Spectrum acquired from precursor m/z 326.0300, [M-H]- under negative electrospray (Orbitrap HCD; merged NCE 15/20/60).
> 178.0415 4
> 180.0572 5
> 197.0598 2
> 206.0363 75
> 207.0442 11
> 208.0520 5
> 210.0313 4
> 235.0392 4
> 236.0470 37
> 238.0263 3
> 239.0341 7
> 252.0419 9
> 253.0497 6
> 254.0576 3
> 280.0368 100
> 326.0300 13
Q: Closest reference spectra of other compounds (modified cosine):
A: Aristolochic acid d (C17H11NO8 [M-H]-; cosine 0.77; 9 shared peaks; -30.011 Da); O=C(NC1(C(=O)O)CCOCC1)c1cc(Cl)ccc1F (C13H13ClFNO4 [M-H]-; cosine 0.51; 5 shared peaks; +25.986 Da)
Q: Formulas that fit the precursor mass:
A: C14H11F2NO4S (-1.3 ppm), C15H4F3N5O (+1.5 ppm), C16H9NO7 (-1.9 ppm), C7H14ClF3N3O4P (+3.1 ppm), C9H15ClN3O6P (-4.4 ppm); 45 CHNOPSFCl formulas within 5 ppm
Q: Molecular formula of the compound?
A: C16H9NO7
Q: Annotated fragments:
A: 280.0368 C16H8O5-, 252.0419 C15H8O4-, 236.0470 C15H8O3-, 207.0442 C14H7O2-, 206.0363 C14H6O2-
Q: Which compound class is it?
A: Phenanthrenes and derivatives
Q: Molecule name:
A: Aristolochic acid C
Q: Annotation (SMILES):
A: O=C(O)c1cc2c(c3c1c([N+](=O)[O-])cc1ccc(O)cc13)OCO2
